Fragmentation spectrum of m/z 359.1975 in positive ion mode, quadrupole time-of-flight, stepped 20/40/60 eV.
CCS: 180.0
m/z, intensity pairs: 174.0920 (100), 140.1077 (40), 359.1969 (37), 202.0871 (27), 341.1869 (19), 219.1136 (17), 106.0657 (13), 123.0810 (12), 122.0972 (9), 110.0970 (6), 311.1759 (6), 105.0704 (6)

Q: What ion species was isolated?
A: [M+H]+
Q: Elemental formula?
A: C20H26N2O4
Q: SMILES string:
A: c1cc(N2CCCC2=O)ccc1CC(=O)NC1CC(O)C12CCOCC2
